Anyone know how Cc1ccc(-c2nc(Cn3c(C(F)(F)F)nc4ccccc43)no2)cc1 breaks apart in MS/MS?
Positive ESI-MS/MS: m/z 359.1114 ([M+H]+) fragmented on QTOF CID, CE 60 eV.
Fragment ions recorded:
abundant: 117.058,142.066,143.073
less abundant: 90.047,91.054 [C7H7+],115.054,128.050,179.042 [C9H5F2N2+]
low abundance: 89.039 [C7H5+],103.055,159.036 [C9H4FN2+]
